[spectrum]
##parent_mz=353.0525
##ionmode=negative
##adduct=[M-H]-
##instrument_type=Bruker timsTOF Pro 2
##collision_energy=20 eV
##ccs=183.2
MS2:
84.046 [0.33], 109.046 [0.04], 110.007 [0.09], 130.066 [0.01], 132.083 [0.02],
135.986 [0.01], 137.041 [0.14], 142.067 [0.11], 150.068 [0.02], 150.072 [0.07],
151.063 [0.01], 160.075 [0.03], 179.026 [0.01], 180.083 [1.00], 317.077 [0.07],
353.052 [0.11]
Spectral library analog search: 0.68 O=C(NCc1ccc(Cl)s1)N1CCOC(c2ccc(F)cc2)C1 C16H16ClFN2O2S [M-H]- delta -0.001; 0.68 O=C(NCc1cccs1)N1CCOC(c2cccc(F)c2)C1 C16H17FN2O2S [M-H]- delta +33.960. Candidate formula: C16H16ClFN2O2S. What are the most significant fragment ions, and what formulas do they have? 180.083 C10H11FNO-, 137.041 C8H6FO-, 84.046 C4H6NO-. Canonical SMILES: O=C(NCc1ccc(Cl)s1)N1CCOC(c2ccccc2F)C1.
